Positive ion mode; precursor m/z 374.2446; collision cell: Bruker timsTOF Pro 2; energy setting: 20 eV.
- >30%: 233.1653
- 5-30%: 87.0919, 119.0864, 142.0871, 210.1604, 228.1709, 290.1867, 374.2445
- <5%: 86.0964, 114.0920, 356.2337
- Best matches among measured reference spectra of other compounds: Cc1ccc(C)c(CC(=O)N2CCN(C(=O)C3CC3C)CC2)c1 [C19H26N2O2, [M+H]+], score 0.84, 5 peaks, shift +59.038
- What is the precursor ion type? [M+H]+
- MONOISOTOPIC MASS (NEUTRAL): 373.2365
- Molecular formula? C21H31N3O3
- Can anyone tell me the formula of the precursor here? C21H32N3O3+
- For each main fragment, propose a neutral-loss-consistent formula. 233.1653 C14H21N2O+; 228.1709 C11H22N3O2+; 119.0864 C9H11+
- Report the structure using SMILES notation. c1cccc(C(C)(C)C(=O)N2CCN(C(=O)CNC(=O)C(C)CC)CC2)c1
